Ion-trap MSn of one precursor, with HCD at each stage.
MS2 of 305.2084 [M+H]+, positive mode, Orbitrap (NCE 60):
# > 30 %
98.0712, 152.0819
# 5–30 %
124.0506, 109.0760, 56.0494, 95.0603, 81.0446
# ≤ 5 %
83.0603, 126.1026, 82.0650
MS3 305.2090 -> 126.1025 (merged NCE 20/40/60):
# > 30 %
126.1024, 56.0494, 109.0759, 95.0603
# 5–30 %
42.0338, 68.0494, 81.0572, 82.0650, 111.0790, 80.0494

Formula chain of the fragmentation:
C15H25N6O+ -(C9H13N3O)-> C6H12N3+
1. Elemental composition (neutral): C15H24N6O
2. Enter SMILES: CCC(C)n1nc(NC(=O)Nc2c(C)nn(C)c2C)cc1C
